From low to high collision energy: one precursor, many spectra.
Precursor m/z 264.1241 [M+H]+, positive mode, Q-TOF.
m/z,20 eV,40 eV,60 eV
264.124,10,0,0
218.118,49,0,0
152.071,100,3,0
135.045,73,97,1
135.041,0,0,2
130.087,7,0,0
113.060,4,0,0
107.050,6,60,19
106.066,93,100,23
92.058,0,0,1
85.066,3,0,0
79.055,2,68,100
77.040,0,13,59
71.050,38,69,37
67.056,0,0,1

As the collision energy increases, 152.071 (C8H10NO2+) gives way to 79.055 (C6H7+) as the dominant ion.
FORMULA	C14H17NO4
SMILES	O=C(CC1CCCO1)NC(C(=O)O)c1ccccc1
NAME	(2R)-2-[2-(oxolan-2-yl)acetamido]-2-phenylacetic acid
